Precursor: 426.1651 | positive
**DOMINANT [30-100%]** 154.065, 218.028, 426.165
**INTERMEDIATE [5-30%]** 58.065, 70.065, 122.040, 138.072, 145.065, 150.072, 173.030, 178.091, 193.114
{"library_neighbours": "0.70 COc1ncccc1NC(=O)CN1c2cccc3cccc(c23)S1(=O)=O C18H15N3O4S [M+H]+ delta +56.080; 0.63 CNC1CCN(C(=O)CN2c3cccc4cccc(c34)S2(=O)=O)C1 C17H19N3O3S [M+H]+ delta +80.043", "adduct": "[M+H]+", "neutral_mass": "425.1573", "formula": "C23H24FN3O2S", "fragments": "218.028 C11H8NO2S+; 154.065 C11H8N+; 70.065 C4H8N+", "rdbe": "13", "smiles": "O=S1(=O)c2cccc3cccc(c23)N1CCCN1CCN(c2ccc(F)cc2)CC1", "name": "Fananserin", "instrument": "Orbitrap ID-X", "collision_energy": "merged NCE 20/60"}
